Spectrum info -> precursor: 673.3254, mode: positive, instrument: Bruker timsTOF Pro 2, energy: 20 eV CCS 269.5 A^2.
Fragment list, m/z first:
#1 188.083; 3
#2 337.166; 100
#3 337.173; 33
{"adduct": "[2M+H]+", "precursor_ion": "C38H41N8O4+", "fragments": "337.166 C19H21N4O2+", "formula": "C19H20N4O2", "groups": "amide, methoxy, aniline nitrogen, benzene ring, piperazine, imidazole", "smiles": "COc1cccc(N2CCN(C(=O)c3ccc4[nH]cnc4c3)CC2)c1"}
